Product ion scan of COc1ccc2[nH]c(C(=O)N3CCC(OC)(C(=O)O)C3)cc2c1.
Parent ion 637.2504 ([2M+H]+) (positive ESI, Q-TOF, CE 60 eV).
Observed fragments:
n | mz | rel. int. | ion
1 | 82.066 | 20 | C5H8N+
2 | 86.058 | 36 | 
3 | 98.059 | 24 | C5H8NO+
4 | 100.076 | 163 | C5H10NO+
5 | 112.041 | 33 | C5H6NO2+
6 | 144.067 | 21 | C6H10NO3+
7 | 144.069 | 23 | C9H8N2+
8 | 146.083 | 67 | C6H12NO3+
9 | 148.064 | 35 | C8H8N2O+
10 | 172.062 | 53 | C7H10NO4+
11 | 172.065 | 33 | C10H8N2O+
12 | 174.055 | 1000 | C10H8NO2+
CCS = 238.0
